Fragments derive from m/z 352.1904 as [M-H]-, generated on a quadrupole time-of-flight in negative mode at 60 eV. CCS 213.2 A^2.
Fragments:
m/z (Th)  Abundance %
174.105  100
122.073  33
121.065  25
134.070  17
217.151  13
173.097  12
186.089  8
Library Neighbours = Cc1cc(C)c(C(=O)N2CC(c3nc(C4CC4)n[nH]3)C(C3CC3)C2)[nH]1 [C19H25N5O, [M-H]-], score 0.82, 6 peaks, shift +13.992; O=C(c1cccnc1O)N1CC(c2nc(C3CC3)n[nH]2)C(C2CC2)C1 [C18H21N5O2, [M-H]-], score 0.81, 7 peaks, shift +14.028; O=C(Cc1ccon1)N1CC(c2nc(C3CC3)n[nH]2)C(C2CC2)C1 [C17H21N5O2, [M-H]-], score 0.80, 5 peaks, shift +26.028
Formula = C18H23N7O
Smiles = O=C(c1cn(C2CC2)nn1)N1CC(c2nc(C3CC3)n[nH]2)C(C2CC2)C1
